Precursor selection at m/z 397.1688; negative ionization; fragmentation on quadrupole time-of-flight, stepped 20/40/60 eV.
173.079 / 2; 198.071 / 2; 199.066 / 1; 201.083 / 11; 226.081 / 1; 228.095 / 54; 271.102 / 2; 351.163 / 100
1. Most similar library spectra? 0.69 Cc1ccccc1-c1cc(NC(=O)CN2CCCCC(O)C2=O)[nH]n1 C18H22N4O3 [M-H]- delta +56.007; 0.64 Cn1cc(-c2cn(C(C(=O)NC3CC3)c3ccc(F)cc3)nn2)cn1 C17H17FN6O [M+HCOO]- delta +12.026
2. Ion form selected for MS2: [M+HCOO]-
3. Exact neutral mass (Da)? 352.1699
4. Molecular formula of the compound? C20H21FN4O
5. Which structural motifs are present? urea; benzene ring; aryl fluoride
6. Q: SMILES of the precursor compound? O=C(NC1CC=CCC1)N1CCc2nnc(-c3ccc(F)cc3)cc2C1
